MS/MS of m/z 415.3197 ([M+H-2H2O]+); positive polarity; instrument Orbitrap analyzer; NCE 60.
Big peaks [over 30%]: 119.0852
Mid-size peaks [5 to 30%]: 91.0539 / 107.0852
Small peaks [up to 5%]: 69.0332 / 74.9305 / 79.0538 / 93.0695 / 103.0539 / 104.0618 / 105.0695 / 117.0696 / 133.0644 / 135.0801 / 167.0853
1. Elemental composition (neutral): C27H46O5
2. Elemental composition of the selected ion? C27H43O3+
3. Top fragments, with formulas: 119.0852 C9H11+, 107.0852 C8H11+, 91.0539 C7H7+
